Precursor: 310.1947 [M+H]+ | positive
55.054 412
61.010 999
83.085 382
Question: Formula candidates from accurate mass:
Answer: C16H27N3OS (-0.2 ppm), C15H29ClFNO2 (+1.1 ppm), C13H28FN3O2S (-3.9 ppm), C11H22F3N7 (-4.7 ppm), C18H28ClNO (+4.8 ppm); 8 CHNOPSFCl formulas within 5 ppm
Question: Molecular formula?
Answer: C16H27N3OS
Question: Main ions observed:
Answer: 83.085 C6H11+; 61.010 C2H5S+; 55.054 C4H7+
Question: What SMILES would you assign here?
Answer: C(CSC1CCCCC1)NC1(c2noc(C)n2)CCCC1
Question: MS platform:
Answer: Orbitrap ID-X
Question: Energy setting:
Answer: NCE 60%
